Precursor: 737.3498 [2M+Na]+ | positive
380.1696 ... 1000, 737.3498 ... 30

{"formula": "C18H23N5O3", "instrument": "Bruker timsTOF Pro 2", "collision_energy": "stepped 20/40/60 eV", "ccs": "273.2"}
